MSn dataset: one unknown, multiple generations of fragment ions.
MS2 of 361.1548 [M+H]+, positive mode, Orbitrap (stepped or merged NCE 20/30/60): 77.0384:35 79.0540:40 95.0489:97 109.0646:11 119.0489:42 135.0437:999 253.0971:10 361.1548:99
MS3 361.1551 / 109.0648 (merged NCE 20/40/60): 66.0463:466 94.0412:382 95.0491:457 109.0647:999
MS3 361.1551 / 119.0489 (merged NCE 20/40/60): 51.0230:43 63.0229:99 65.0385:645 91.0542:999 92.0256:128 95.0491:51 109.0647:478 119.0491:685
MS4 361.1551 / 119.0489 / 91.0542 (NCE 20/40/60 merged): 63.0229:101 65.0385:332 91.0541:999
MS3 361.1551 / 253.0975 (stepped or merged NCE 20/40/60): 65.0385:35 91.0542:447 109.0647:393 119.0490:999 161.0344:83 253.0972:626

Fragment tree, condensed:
C22H21N2O3+, minus C15H12N2O2 gives C7H9O+
C22H21N2O3+, minus C14H14N2O2 gives C8H7O+, minus CO gives C7H7+
C22H21N2O3+, minus C7H8O gives C15H13N2O2+
Based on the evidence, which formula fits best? C22H20N2O3. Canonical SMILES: COc1ccccc1C(=O)Nc1cccc(NC(=O)c2cccc(C)c2)c1.
